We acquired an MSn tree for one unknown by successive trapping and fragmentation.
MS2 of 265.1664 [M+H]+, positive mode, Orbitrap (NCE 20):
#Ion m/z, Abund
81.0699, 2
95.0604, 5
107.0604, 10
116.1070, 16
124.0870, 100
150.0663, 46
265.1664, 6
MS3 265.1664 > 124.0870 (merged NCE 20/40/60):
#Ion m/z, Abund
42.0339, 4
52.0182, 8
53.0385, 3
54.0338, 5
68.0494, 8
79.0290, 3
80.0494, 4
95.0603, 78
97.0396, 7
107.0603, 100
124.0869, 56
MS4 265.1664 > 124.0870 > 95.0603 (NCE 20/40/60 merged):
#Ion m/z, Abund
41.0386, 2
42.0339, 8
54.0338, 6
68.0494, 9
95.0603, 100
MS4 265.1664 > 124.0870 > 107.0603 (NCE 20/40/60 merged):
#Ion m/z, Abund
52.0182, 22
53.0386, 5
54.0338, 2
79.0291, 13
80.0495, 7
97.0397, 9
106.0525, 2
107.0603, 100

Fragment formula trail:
C13H21N4O2+ -(C7H11NO2)-> C6H10N3+ -(CH3N)-> C5H7N2+
C13H21N4O2+ -(C7H11NO2)-> C6H10N3+ -(H3N)-> C6H7N2+
What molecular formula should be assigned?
C13H20N4O2
Annotation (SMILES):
O=C(NCCc1cnccn1)NC1CCC(O)CC1
